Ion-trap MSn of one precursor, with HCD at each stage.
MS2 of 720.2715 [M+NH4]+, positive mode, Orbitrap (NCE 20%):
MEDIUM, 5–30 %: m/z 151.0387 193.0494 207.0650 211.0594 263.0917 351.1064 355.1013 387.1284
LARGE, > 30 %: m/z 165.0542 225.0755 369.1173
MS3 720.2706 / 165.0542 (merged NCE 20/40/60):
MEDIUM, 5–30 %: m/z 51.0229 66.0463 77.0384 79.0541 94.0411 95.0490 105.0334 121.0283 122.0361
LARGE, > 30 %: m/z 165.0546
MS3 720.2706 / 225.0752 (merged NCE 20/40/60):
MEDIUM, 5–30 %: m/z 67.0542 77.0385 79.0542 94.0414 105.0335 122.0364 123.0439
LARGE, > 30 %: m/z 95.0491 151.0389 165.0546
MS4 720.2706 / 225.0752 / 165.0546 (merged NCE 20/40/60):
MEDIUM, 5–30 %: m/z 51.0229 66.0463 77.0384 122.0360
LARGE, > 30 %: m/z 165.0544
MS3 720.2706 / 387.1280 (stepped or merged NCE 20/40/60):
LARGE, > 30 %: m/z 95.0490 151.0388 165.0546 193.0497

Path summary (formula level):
C31H46NO18+, minus C22H37NO15 gives C9H9O3+
C31H46NO18+, minus C20H33NO13 gives C11H13O5+, minus C2H4O2 gives C9H9O3+
C31H46NO18+, minus C14H23NO8 gives C17H23O10+
Candidate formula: C31H42O18
What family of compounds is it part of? Saccharolipids
Anyone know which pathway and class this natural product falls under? Terpenoids > Monoterpenoids > Secoiridoid monoterpenoids
SMILES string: CC=C1C(OC2OC(CO)C(O)C(O)C2O)OC=C(C(=O)OC)C1CC(=O)OCC1OC(OCCc2ccc(O)c(O)c2)C(O)C(O)C1O
What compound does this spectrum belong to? Neonuezhenide
